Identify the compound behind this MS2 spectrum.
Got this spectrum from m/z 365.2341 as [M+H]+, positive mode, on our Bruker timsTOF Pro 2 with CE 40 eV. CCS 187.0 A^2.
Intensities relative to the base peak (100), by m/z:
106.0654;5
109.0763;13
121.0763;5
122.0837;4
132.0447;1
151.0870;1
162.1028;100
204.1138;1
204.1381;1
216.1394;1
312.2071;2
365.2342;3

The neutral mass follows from [M+H]+ as 365.2341 - 1.0073 = 364.2268 Da.
Mass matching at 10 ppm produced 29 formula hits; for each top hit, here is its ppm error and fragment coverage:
C22H28N4O +1.4 ppm, 98%
C19H29FN4O2 -1.7 ppm, 98%
C15H25FN10 +5.6 ppm, 94%
C19H32N4OS -7.8 ppm, 97%
Fragment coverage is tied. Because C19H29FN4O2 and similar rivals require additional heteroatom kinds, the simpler C22H28N4O is chosen (+1.4 ppm; RDBE 11).
Given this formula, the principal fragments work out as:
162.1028 C9H12N3+, loss of C13H17NO
122.0837 C7H10N2+, loss of C15H19N2O
121.0763 C7H9N2+, loss of C15H20N2O
109.0763 C6H9N2+, loss of C16H20N2O
106.0654 C7H8N+, loss of C15H21N3O
Q: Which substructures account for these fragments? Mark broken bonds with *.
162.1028 *Cc1c(C)nn(CCC#N)c1C
The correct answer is 3-{4-[3-(1,2,3,4,5,6-hexahydro-1-benzazocin-1-yl)-3-oxopropyl]-3,5-dimethyl-1H-pyrazol-1-yl}propanenitrile, C22H28N4O, SMILES Cc1nn(CCC#N)c(C)c1CCC(=O)N1CCCCCc2ccccc21.
